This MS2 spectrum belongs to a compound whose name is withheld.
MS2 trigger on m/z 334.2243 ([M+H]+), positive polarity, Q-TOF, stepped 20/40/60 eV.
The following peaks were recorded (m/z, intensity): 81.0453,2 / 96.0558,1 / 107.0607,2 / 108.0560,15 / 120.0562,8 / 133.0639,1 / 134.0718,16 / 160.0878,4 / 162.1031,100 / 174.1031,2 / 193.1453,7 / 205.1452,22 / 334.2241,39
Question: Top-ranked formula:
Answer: C17H27N5O2
Question: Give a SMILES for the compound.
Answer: CN(CCC(=O)N1CCOCC1)C1CCCN(c2cccnn2)C1
